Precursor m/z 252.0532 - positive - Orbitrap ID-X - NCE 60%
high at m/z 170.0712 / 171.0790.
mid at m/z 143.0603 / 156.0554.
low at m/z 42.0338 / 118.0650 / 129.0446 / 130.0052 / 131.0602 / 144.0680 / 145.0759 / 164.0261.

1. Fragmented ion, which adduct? [M+H]+
2. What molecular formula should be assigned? C11H10ClN3O2
3. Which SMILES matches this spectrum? Cc1cc(C)n(-c2ccc(Cl)c(C(=O)O)n2)n1
